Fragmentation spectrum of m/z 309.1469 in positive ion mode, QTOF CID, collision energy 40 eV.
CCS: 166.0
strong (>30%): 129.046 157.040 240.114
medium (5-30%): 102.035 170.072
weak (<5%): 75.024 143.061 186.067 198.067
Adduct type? [M+H]+. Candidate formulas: C14H21N4O2P (-1.9 ppm), C8H20F4N6S (-3.3 ppm), C16H16N6O (+3.5 ppm), C12H21F5O3 (-4.7 ppm), C11H16F4N6 (+7.7 ppm); 36 CHNOPSFCl formulas within 10 ppm. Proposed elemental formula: C16H16N6O. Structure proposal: O=C(c1ccnc2ccncc12)N1CCCC1Cn1ccnn1. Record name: 4-[(2S)-2-[(1H-1,2,3-triazol-1-yl)methyl]pyrrolidine-1-carbonyl]-1,6-naphthyridine.
